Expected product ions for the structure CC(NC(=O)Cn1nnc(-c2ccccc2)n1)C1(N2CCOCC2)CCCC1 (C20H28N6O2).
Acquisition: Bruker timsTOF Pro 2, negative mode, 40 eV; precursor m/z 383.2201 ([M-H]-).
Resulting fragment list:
<productMz>159.0675 145.0518 117.0459 104.0513 102.0355</productMz>
<rel>15 22 20 14 100</rel>
CCS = 195.4
